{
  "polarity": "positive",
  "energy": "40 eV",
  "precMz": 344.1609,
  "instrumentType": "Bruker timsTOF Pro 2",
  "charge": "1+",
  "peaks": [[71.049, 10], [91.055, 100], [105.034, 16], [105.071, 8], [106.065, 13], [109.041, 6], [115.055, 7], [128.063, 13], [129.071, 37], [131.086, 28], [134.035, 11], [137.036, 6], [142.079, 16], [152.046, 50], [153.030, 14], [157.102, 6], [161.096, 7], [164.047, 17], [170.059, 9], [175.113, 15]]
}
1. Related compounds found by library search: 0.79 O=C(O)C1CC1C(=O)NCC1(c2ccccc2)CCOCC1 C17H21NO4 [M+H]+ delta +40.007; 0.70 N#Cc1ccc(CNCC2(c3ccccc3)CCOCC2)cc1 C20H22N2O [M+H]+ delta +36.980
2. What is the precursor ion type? [M+H]+
3. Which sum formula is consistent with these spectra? C18H21N3O4
4. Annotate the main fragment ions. 152.046 C6H6N3O2+; 129.071 C10H9+; 91.055 C7H7+
5. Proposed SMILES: Cn1ncc(C(=O)O)c1C(=O)NCC1(c2ccccc2)CCCCO1
